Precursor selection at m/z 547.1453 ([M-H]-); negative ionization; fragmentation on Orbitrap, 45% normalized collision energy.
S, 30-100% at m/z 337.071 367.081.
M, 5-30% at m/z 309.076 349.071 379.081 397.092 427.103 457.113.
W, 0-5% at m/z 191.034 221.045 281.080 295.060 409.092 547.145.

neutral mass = 548.1530
precursor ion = C26H27O13-
fragments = 427.103 C22H19O9-, 367.081 C20H15O7-, 337.071 C19H13O6-
neutral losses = C6H12O6 (a hexose) to 367.081
formula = C26H28O13
rdbe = 13
class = Flavonoids / Flavonoid glycosides
np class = Shikimates and Phenylpropanoids > Flavonoids
groups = phenol, alcohol, benzene ring
smiles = C1(O)C(CO)OC(c2c(O)c(C3OCC(O)C(O)C3O)c3oc(-c4ccccc4)cc(=O)c3c2O)C(O)C1O
name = Chrysin 6-C-glucoside 8-C-arabinoside
reported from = Scutellaria baicalensis
